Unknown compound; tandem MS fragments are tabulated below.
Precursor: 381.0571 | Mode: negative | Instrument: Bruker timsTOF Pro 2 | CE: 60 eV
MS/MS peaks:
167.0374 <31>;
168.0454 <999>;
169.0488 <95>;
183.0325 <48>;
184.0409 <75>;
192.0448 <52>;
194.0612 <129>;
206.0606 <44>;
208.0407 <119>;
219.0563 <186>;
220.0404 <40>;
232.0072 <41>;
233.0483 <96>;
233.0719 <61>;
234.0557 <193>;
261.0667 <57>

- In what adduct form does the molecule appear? [M-H]-
- What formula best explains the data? C19H14N2O5S
- Suggested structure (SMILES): O1CCOc2cc(NS(=O)(=O)c3ccc4c5c(cccc35)C(=O)N4)ccc21
